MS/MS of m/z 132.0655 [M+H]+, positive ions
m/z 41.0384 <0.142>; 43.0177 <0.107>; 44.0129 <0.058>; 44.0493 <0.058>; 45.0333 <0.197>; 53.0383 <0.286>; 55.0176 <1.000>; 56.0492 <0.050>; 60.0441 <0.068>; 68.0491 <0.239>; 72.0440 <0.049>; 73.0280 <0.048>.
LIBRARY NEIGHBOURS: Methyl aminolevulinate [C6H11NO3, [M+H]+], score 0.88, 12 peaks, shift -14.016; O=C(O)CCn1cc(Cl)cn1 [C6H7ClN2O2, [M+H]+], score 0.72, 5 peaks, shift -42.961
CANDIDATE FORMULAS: C5H9NO3 (-0.1 ppm)
FORMULA: C5H9NO3
FRAGMENTS: 68.0491 C4H6N+; 55.0176 C3H3O+; 53.0383 C4H5+
RDBE: 2
SMILES: C(CC(=O)O)C(=O)CN
NAME: 5-Aminolevulinic acid
INSTRUMENT: Orbitrap ID-X
COLLISION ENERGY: NCE 60%
